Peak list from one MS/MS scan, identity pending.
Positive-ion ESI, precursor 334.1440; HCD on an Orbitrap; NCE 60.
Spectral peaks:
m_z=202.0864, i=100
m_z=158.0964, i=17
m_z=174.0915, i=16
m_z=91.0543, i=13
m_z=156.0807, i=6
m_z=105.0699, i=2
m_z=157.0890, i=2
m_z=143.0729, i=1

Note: [M+H]+ assumed; M = 334.1440 - 1.0073 = 333.1367 Da.
How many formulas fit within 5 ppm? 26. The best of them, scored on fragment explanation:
C21H19NO3 +0.7 ppm, 100%
C14H19N7OS -1.4 ppm, 100%
C11H17F2N7O3 +1.9 ppm, 100%
C18H20FNO4 -2.7 ppm, 100%
C16H20ClN5O +3.3 ppm, 100%
Tie-break: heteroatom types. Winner C21H19NO3 (+0.7 ppm, RDBE 13); runner-up C14H19N7OS needs more element kinds.
Major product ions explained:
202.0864 C12H12NO2+, loss of C9H8O
174.0915 C11H12NO+, loss of C10H8O2
158.0964 C11H12N+, loss of C10H8O3
156.0807 C11H10N+, loss of C10H10O3
91.0543 C7H7+, loss of C14H13NO3
Likely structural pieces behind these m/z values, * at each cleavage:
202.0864 *OC(=O)c1cc(C)nc2ccc(C)cc12
158.0964 *c1cc(C)nc2ccc(C)cc12
156.0807 *c1cc(C)nc2ccc(C)cc12
Confirmed: Cc1ccc2nc(C)cc(C(=O)OC(C)C(=O)c3ccccc3)c2c1 (C21H19NO3).
